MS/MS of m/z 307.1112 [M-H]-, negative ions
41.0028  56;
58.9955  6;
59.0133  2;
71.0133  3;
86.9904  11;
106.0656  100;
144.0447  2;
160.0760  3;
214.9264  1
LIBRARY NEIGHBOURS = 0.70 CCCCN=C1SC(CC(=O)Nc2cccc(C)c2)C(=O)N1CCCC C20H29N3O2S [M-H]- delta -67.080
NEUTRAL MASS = 308.1195
FORMULA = C15H20N2O3S
FRAGMENTS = 106.0656 C7H8N-; 86.9904 C3H3OS-; 41.0028 C2HO-
SMILES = Cc1ccc(NC(=O)CSCC(=O)N2CCOCC2)cc1
INSTRUMENT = Orbitrap ID-X
COLLISION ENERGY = 60% (normalized)
